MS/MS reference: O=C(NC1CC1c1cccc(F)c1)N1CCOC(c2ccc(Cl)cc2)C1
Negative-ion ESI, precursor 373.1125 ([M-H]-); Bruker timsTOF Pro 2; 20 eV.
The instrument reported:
150.0729 (36)  153.0120 (55)  166.0423 (15)  176.0528 (100)  196.0538 (61)
259.0675 (6)  286.0796 (10)  373.1137 (18)
Ion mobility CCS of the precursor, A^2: 189.2
